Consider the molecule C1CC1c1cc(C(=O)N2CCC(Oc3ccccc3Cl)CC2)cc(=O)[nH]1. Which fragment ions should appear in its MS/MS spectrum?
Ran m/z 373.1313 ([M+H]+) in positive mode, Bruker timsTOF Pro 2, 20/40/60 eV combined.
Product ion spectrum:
m/z;intensità [%];assegnazione
84.0814;4;C5H10N+
106.0659;5;C7H8N+
117.0578;3;C8H7N+
120.0450;2;C7H6NO+
134.0608;9;C8H8NO+
135.0683;89;
162.0554;12;C9H8NO2+
191.0821;7;C10H11N2O2+
203.0820;4;C11H11N2O2+
245.1294;11;C14H17N2O2+
373.1327;100;C20H22ClN2O3+
